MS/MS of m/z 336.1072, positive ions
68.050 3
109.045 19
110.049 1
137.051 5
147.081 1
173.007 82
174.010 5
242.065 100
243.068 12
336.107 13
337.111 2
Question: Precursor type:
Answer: [M+H]+
Question: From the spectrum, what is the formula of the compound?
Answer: C17H18FNO3S
Question: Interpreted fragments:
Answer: 242.065 C11H13FNO2S+, 173.007 C7H6FO2S+, 109.045 C7H6F+, 68.050 C4H6N+
Question: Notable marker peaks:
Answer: 109.045 = fluorobenzyl
Question: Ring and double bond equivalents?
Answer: 9
Question: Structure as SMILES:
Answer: C1C(Oc2ccccc2)CCN1S(=O)(=O)c1ccc(C)c(F)c1
Question: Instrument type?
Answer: Bruker timsTOF Pro 2
Question: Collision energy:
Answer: 20 eV
Question: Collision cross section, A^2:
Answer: 174.5
